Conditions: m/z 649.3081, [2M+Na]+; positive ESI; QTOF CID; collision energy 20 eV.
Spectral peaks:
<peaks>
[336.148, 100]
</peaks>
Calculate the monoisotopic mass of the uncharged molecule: 313.1590. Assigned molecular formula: C18H20FN3O.
